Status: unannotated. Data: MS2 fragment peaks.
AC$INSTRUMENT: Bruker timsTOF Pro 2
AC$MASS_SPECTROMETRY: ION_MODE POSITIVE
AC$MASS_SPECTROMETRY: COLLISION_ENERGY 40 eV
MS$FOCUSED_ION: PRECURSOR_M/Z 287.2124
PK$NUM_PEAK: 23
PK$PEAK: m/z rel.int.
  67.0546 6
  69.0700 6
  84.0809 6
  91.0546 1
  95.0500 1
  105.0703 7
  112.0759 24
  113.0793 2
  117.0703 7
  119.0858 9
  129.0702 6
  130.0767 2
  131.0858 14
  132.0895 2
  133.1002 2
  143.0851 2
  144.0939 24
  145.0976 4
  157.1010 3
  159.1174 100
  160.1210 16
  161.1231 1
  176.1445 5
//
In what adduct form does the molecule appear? [M+H]+
Suggest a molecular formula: C18H26N2O
Annotation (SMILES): Cc1ccc(C2CCCN2C(=O)C2CCC(N)C2)cc1C
